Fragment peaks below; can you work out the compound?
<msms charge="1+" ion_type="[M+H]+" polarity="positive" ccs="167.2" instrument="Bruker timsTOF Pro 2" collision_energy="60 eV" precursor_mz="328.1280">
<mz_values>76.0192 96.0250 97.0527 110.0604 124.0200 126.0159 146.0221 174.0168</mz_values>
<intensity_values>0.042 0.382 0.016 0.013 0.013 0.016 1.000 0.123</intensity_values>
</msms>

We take [M+H]+, so the intact neutral weighs 328.1280 - 1.0073 = 327.1207 Da.
How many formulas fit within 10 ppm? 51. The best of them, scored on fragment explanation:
C12H17F4N3O3 +0.4 ppm, 100%
C10H14FN9O3 +1.1 ppm, 100%
C15H16F3N3O2 +3.9 ppm, 100%
Same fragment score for C15H16F3N3O2 and C12H17F4N3O3; reported formula C15H16F3N3O2 (error +3.9 ppm, RDBE 8).
Interpreting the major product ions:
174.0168 C7H3F3NO+, loss of C8H14N2O
146.0221 C6H3F3N+, loss of C9H14N2O2
Annotation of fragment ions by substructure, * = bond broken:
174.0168 *C(=O)c1cccnc1C(F)(F)F
146.0221 *c1cccnc1C(F)(F)F
Name: (4aR,7aS)-6-methyl-1-[2-(trifluoromethyl)pyridine-3-carbonyl]-octahydro-1H-pyrrolo[3,4-b]pyridin-5-one; Formula: C15H16F3N3O2; SMILES: CN1CC2C(CCCN2C(=O)c2cccnc2C(F)(F)F)C1=O
